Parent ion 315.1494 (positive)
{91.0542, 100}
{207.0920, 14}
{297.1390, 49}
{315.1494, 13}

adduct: [M+H]+
neutral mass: 314.1419
candidate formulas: C21H18N2O (+0.7 ppm), C10H23FN4O4S (-0.9 ppm), C19H23O2P (-4.6 ppm); 20 CHNOPSFCl formulas within 5 ppm
formula: C21H18N2O
fragments: 297.1390 C21H17N2+; 207.0920 C14H11N2+; 91.0542 C7H7+
neutral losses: H2O (water) to 297.1390
smiles: OC(c1ccccc1)c1nc2ccccc2n1Cc1ccccc1
instrument: Orbitrap ID-X
collision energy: NCE 30
